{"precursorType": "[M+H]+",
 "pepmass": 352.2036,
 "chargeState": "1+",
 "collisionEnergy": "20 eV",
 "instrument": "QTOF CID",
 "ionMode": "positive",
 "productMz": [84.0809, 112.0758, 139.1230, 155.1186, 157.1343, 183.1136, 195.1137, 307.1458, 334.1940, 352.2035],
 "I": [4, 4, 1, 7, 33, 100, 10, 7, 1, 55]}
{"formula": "C18H26FN3O3", "smiles": "CCNC(=O)C1CCCN(C(=O)NC(C)COc2ccc(F)cc2)C1"}
